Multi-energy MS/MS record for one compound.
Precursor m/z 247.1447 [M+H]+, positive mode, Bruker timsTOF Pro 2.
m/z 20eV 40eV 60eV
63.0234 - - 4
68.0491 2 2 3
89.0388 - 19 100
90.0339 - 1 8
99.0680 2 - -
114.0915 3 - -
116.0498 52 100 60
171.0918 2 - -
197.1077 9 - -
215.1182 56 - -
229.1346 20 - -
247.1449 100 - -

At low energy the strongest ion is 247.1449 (C14H19N2O2+), but at high energy 89.0388 (C7H5+) outgrows it.
fragments	229.1346 C14H17N2O+; 215.1182 C13H15N2O+; 116.0498 C8H6N+; 89.0388 C7H5+
formula	C14H18N2O2
smiles	COC1CC(CO)N(Cc2ccc(C#N)cc2)C1
